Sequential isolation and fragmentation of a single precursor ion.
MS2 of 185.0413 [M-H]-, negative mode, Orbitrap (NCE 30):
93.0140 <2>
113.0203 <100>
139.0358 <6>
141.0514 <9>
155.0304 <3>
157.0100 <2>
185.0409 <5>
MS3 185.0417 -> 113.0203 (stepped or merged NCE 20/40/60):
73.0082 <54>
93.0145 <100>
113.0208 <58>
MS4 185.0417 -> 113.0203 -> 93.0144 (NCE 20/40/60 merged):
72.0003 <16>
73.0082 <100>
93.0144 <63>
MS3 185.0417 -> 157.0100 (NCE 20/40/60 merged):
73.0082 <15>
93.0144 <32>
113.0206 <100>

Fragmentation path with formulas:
C9H7F2O2- -(C3H4O2)-> C6H3F2- -(FH)-> C6H2F-
C9H7F2O2- -(C2H4)-> C7H3F2O2-
Q: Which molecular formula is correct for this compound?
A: C9H8F2O2
Q: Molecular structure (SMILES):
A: c1(F)cc(CCC(=O)O)ccc1F
Q: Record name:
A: 3,4-Difluorohydrocinnamic acid
